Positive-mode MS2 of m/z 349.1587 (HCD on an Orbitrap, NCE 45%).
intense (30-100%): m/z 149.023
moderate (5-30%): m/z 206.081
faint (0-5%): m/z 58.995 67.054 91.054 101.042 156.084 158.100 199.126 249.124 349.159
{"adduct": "[M+H]+", "neutral_mass": "348.1508", "candidate_formulas": "C18H21F5O (+0.5 ppm), C18H24N2O3S (+1.9 ppm), C16H29O4PS (-2.9 ppm), C19H17FN6 (+4.5 ppm); 34 CHNOPSFCl formulas within 5 ppm", "formula": "C18H24N2O3S", "groups": "amide; tertiary amine; thioether; benzene ring", "smiles": "O=C(c1ccc2c(c1)OCO2)N1CCCN(C2CCSCC2)CC1"}
